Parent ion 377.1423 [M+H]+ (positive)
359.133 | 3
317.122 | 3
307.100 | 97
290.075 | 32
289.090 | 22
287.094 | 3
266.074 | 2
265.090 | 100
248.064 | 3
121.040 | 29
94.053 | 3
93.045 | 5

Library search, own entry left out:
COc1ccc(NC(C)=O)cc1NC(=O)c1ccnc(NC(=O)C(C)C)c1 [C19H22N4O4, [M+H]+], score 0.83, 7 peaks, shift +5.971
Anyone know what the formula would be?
C18H18F2N4O3
Structural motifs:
amide, benzene ring, pyridine, aryl fluoride
Assigned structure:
CC(=O)Nc1cc(NC(=O)c2ccnc(NC(=O)C(C)C)c2)c(F)cc1F
Instrument:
Bruker timsTOF Pro 2
CE:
40 eV
CCS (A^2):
181.4
